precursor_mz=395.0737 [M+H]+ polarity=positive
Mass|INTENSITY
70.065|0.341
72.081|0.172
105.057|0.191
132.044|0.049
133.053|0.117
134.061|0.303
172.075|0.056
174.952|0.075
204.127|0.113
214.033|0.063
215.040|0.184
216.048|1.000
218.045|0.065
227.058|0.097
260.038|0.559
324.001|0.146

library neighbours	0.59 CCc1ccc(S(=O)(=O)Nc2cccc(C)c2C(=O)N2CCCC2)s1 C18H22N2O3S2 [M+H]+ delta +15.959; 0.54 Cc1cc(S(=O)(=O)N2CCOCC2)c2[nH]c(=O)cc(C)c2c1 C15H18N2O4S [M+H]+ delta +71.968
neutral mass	394.0657
formula	C17H18N2O5S2
diagnostic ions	70.065 = pyrrolinium (proline/pyrrolidine immonium)
smiles	Cc1cccc(C(=O)N2CCCC2)c1NS(=O)(=O)c1csc(C(=O)O)c1
instrument	Bruker timsTOF Pro 2
collision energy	40 eV
ccs	186.1
